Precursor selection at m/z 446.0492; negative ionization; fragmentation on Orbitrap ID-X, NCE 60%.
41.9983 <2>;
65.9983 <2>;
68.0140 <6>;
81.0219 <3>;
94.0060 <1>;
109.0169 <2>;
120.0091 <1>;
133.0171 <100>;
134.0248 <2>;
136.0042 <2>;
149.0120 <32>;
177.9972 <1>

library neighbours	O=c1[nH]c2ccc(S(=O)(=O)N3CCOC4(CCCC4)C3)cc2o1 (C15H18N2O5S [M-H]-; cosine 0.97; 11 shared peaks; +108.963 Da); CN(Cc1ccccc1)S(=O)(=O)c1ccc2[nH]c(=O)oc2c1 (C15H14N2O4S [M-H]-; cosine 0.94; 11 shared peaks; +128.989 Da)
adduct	[M-H]-
formula	C19H17N3O6S2
fragments	133.0171 C7H3NO2-
smiles	c1(OC)cc(OC)ccc1CN(c1nccs1)S(=O)(=O)c1ccc2[nH]c(=O)oc2c1
